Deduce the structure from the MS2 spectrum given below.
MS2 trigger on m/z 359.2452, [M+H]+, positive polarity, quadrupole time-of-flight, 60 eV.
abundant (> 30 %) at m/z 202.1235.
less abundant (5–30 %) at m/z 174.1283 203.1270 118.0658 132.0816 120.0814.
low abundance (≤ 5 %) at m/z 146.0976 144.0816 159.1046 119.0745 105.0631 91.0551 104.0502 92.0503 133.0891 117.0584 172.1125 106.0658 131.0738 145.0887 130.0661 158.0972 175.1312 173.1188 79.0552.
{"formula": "C20H30N4O2", "smiles": "CNC(=O)NC1CCN(C(=O)c2ccc(N3CCCCCC3)cc2)CC1"}
